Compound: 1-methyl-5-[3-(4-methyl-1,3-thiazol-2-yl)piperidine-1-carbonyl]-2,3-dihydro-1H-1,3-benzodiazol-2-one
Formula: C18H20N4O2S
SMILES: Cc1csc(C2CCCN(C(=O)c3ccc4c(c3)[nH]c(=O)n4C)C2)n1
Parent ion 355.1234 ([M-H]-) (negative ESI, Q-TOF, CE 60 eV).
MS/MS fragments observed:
# large [over 30%]
146.0487 [C8H6N2O-] 216.0778 [C11H10N3O2-] 269.1052
# medium [5 to 30%]
131.0248 [C7H3N2O-] 132.0326 [C7H4N2O-] 133.0400 [C7H5N2O-] 189.0548 [C9H7N3O2-] 200.0466 [C10H6N3O2-] 201.0543 [C10H7N3O2-] 202.0618 [C10H8N3O2-] 268.0966 283.1211 340.1018 [C17H16N4O2S-]
# small [up to 5%]
70.9960 145.0405 [C8H5N2O-] 172.0508 [C9H6N3O-] 204.0776 [C10H10N3O2-] 214.0623 [C11H8N3O2-] 355.1252 [C18H19N4O2S-]
CCS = 195.3
